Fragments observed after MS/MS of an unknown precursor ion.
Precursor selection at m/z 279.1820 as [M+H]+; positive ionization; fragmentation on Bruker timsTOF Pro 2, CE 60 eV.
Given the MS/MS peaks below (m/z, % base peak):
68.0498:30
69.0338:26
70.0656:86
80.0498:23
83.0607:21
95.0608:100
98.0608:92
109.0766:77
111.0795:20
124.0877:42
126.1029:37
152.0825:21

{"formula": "C14H22N4O2", "groups": "amide, pyrrolidine, pyrazole", "smiles": "CCC(=O)N1CCC(C(=O)Nc2cn(C)nc2CC)C1", "name": "N-(3-ethyl-1-methyl-1H-pyrazol-4-yl)-1-propanoylpyrrolidine-3-carboxamide"}
